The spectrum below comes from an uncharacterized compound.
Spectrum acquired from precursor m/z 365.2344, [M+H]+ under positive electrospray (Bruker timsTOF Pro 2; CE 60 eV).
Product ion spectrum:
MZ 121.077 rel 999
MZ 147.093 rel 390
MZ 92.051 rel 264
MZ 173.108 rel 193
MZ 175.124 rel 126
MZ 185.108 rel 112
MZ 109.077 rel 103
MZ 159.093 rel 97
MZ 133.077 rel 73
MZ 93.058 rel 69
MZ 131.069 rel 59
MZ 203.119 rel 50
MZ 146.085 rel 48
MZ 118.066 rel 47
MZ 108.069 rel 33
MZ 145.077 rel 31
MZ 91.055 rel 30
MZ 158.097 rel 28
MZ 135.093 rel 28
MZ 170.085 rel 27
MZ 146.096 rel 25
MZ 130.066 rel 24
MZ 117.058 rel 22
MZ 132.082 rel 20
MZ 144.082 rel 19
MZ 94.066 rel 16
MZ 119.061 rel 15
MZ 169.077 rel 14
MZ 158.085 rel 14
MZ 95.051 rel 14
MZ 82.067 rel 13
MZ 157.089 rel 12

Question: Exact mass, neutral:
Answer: 364.2263
Question: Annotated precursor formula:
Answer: C22H29N4O+
Question: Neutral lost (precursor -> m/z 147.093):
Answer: C13H18N2O
Question: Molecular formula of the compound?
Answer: C22H28N4O
Question: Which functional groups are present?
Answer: amide, aniline nitrogen, benzene ring, pyridine, piperidine, pyrrolidine
Question: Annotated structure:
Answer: c1(N2CCC(C(=O)N3CCC(Nc4ccccc4)C3)CC2)ccc(C)cn1
